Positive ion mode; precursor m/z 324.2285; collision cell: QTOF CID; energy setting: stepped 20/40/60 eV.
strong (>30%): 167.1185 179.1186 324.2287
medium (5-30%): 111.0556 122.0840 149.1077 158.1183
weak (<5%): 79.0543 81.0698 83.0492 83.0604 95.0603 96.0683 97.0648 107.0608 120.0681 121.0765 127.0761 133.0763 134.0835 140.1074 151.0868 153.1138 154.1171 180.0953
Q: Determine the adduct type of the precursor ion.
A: [M+H]+
Q: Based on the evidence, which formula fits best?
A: C17H29N3O3
Q: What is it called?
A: {4-[({[(2R,3S)-2-(1-methyl-1H-imidazol-2-yl)oxan-3-yl]methyl}amino)methyl]oxan-4-yl}methanol
Q: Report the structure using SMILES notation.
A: Cn1ccnc1C1OCCCC1CNCC1(CO)CCOCC1
